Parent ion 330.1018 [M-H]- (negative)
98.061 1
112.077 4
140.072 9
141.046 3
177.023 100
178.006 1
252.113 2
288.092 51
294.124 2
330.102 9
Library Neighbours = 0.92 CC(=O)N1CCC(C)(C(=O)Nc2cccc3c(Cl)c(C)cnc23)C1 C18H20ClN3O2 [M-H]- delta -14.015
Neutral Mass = 331.1088
Formula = C17H18ClN3O2
Neutral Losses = C2H2O (ketene) to 288.092
Smiles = c1(Cl)cc(NC(=O)C2(C)CCN(C(C)=O)C2)nc2ccccc12
Instrument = Bruker timsTOF Pro 2
Collision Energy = 40 eV
Ccs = 183.5
